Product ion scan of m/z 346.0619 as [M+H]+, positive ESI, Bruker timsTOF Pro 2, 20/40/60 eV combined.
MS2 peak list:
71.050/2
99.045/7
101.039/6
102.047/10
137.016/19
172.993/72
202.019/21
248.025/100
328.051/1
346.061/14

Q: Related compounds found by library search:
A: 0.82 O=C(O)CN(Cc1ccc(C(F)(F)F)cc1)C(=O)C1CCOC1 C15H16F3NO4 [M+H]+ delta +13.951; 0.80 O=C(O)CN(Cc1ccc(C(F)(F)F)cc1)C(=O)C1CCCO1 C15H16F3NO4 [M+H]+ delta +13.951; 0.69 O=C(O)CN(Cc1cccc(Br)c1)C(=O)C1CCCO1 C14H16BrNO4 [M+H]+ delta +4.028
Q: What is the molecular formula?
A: C15H17Cl2NO4
Q: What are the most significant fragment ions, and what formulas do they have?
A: 248.025 C10H12Cl2NO2+; 202.019 C9H10Cl2N+; 172.993 C8H7Cl2+
Q: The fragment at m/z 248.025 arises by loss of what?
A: C5H6O2
Q: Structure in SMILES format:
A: O=C(O)CN(CCc1ccc(Cl)cc1Cl)C(=O)C1CCOC1
